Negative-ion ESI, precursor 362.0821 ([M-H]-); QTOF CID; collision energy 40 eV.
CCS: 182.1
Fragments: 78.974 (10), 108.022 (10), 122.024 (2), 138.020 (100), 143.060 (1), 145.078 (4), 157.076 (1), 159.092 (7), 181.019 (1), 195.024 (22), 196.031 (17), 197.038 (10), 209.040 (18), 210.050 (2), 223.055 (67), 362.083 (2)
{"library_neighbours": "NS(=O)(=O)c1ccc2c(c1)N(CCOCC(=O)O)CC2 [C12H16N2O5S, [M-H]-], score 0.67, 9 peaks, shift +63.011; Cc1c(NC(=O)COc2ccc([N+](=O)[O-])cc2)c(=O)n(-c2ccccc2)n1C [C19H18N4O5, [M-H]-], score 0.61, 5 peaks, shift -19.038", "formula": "C16H17N3O5S", "smiles": "NS(=O)(=O)c1ccc2c(c1)CCN2CCOc1ccccc1[N+](=O)[O-]"}
